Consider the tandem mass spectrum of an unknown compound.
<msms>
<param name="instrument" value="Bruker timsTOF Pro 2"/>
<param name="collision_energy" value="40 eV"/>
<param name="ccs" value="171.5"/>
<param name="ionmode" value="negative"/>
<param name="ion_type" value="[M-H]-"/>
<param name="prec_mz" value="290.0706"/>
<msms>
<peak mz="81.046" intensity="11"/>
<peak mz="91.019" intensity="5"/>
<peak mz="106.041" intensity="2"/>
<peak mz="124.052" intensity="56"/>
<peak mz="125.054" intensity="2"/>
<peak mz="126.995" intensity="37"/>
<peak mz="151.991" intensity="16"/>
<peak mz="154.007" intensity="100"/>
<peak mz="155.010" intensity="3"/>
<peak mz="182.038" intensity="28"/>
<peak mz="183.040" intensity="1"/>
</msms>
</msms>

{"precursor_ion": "C14H13ClN3O2-", "formula": "C14H14ClN3O2", "rdbe": "9", "groups": "amide; benzene ring; imidazole; aryl chloride", "name": "N-(8-chloro-3,4-dihydro-2H-1-benzopyran-4-yl)-5-methyl-1H-imidazole-4-carboxamide", "smiles": "Cc1[nH]cnc1C(=O)NC1CCOc2c(Cl)cccc21"}
